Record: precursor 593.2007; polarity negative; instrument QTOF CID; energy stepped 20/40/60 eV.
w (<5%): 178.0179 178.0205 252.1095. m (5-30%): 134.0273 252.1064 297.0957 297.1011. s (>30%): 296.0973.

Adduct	[2M-H]-
Neutral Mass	297.1035
Precursor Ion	C28H37N2O8S2-
Fragments	296.0973 C14H18NO4S-, 252.1064 C13H18NO2S-, 134.0273 C4H8NO2S-
Formula	C14H19NO4S
Rdbe	6
Groups	carboxylic acid; sulfonamide; benzene ring
Smiles	CC(CS(=O)(=O)N1CC(C)(C(=O)O)C1)c1ccccc1
Name	3-methyl-1-(2-phenylpropanesulfonyl)azetidine-3-carboxylic acid
